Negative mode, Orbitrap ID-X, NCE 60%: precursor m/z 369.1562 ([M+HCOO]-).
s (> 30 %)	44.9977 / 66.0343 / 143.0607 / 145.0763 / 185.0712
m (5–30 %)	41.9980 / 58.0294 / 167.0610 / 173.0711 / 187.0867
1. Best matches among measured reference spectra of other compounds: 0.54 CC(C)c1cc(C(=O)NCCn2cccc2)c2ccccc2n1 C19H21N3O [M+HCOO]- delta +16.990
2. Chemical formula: C18H20N4O2
3. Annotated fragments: 185.0712 C11H9N2O-; 173.0711 C10H9N2O-; 145.0763 C9H9N2-; 143.0607 C9H7N2-; 66.0343 C4H4N-
4. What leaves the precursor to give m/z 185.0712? C8H12N2O3
5. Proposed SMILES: CC(=O)Nc1cccc2c1ccn2CC(=O)NCCn1cccc1
